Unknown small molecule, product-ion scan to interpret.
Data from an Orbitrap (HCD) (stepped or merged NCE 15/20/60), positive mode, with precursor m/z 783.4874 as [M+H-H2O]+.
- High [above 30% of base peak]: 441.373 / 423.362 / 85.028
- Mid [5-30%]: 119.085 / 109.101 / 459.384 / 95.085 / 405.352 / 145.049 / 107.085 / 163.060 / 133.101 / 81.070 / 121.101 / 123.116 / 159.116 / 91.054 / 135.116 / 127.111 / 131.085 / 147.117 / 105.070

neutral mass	800.4922
precursor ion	C42H71O13+
fragments	441.373 C30H49O2+, 423.362 C30H47O+, 119.085 C9H11+, 109.101 C8H13+, 85.028 C4H5O2+
formula	C42H72O14
rdbe	7
class	Lipids and lipid-like molecules > Steroids and steroid derivatives > Steroidal glycosides
groups	alcohol, glycoside, steroid-type tetracycle
smiles	C(O)C1OC(OCC2OC(OC3CCC4C(=CCC5C4(C)C(O)CC4(C)C(C(C)CCC(O)C(C)(C)O)CCC54C)C3(C)C)C(O)C(O)C2O)C(O)C(O)C1O
name	Mogroside II-A2
